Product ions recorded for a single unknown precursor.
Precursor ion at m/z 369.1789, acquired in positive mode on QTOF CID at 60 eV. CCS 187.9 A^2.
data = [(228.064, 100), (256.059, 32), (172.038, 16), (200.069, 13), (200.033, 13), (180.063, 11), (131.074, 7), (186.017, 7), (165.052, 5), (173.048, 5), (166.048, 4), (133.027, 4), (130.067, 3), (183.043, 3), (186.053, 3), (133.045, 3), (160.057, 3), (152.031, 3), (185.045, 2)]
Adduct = [M+H]+
Precursor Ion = C19H24F3N2O2+
Fragments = 256.059 C12H9F3NO2+; 228.064 C11H9F3NO+; 200.069 C10H9F3N+
Formula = C19H23F3N2O2
Rdbe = 8
Smiles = CC1(C)CCCN(C(=O)c2cc(N3CCCC3=O)cc(C(F)(F)F)c2)C1
